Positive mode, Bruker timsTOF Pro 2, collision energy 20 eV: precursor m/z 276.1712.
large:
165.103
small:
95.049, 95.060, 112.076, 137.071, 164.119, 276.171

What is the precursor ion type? [M+H]+
Elemental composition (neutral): C15H21N3O2
Identify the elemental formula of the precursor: C15H22N3O2+
Assigned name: N-[(2R,3S)-2-(1-methyl-1H-pyrazol-4-yl)oxan-3-yl]cyclopent-1-ene-1-carboxamide
What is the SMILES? Cn1cc(C2OCCCC2NC(=O)C2=CCCC2)cn1
